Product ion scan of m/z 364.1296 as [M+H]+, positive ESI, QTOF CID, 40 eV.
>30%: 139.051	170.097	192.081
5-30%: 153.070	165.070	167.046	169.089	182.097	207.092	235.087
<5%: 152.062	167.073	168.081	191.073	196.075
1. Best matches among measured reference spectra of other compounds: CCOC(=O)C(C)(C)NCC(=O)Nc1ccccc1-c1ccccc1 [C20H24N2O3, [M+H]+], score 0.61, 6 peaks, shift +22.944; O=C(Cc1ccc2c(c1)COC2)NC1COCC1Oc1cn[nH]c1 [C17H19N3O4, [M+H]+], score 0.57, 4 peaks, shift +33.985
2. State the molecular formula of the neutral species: C20H17N3O4
3. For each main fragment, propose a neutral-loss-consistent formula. 192.081 C14H10N+, 170.097 C12H12N+, 139.051 C6H7N2O2+
4. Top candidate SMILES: O=C(CN1C(=O)C(=O)N(C2CC2)C1=O)Nc1ccccc1-c1ccccc1
5. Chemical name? N-{[1,1'-biphenyl]-2-yl}-2-(3-cyclopropyl-2,4,5-trioxoimidazolidin-1-yl)acetamide
